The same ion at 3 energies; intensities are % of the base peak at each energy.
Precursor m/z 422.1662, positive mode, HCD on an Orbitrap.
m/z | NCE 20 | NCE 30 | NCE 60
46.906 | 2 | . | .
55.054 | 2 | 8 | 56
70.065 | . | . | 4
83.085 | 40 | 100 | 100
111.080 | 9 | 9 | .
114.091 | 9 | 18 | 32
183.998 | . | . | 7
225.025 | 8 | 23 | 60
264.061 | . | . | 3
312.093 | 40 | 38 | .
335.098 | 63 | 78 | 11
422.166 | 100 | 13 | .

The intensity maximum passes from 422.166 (C21H29ClN3O2S+) at low energy to 83.085 (C6H11+) at high energy.
Adduct	[M+H]+
Formula	C21H28ClN3O2S
Smiles	C1COCCN1CCN(C(=O)C1CCCCC1)c1nc2c(C)c(Cl)ccc2s1
